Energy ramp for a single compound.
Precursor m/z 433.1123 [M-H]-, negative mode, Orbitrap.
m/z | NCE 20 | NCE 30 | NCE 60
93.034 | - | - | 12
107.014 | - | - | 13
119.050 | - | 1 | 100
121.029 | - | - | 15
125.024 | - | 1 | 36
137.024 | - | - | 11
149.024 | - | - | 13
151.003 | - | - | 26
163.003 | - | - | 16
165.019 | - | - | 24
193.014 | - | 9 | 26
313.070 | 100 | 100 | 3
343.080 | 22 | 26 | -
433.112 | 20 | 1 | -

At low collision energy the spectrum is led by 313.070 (C17H13O6-); at high energy, 119.050 (C8H7O-) takes over.
Main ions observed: 343.080 C18H15O7-, 313.070 C17H13O6-, 193.014 C9H5O5-, 165.019 C8H5O4-, 163.003 C8H3O4-, 151.003 C7H3O4-, 149.024 C8H5O3-, 137.024 C7H5O3-. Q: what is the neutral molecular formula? C21H22O10. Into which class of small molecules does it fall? Flavonoid glycosides. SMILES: O1c2cc(O)c(C3OC(CO)C(O)C(O)C3O)c(O)c2C(=O)CC1c1ccc(O)cc1. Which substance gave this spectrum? Naringenin-6-C-glucoside.
